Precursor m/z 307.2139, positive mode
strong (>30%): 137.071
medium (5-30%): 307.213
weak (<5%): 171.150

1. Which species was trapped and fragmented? [M+H]+
2. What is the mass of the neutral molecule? 306.2056
3. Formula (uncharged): C16H26N4O2
4. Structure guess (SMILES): CC(C)(C)C(=O)N1CCN(Cc2cnc3n2CCOC3)CC1
5. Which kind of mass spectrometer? Bruker timsTOF Pro 2
6. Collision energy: 20 eV
7. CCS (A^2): 182.5
